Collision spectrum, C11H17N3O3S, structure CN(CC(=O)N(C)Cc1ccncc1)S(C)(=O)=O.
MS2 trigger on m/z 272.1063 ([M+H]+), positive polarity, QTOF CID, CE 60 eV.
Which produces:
mz,intensity
78.035,29
79.042,37
80.050,377
92.050,236
93.058,999
106.066,51
107.061,540
121.077,190
